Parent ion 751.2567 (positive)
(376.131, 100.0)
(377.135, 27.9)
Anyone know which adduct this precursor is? [2M+H]+. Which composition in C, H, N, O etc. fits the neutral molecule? C18H21N3O4S. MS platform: Bruker timsTOF Pro 2. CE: 20 eV. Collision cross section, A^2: 262.4.
